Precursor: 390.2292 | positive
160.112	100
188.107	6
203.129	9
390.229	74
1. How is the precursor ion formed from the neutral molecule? [M+H]+
2. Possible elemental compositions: C23H27N5O (+0.9 ppm), C19H32FNO6 (+1.4 ppm), C15H31F4N5S (-4.4 ppm), C20H33F2NO2S (+4.9 ppm); 27 CHNOPSFCl formulas within 5 ppm
3. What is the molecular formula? C23H27N5O
4. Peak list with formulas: 203.129 C11H15N4+; 188.107 C12H14NO+; 160.112 C11H14N+
5. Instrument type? Orbitrap ID-X
6. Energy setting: NCE 20
